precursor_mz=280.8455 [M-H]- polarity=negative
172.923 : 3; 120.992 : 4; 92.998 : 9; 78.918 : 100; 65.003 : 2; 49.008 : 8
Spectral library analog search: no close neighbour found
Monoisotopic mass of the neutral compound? 281.8527
Formula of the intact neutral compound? C6H4Br2O3
What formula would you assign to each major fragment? 92.998 C5HO2-, 78.918 Br-
To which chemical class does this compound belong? Benzenoids > Phenols
Name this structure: 2,4-dibromobenzene-1,3,5-triol
Please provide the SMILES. Oc1cc(O)c(Br)c(O)c1Br
MS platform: Orbitrap ID-X
Collision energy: NCE 60
